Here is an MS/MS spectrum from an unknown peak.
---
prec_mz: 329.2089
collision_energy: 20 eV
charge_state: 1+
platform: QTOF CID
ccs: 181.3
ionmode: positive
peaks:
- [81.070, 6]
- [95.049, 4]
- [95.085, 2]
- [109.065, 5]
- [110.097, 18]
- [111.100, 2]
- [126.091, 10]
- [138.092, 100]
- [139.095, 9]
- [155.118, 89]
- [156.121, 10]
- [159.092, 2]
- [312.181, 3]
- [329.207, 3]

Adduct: [M+H]+. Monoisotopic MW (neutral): 328.2012. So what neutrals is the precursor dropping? H3N (ammonia) to 312.181. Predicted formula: C17H24N6O. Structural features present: amide, secondary amine, benzene ring. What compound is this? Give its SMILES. Cc1cccc(C)c1-n1nnnc1CNC1CCCCC1C(N)=O.
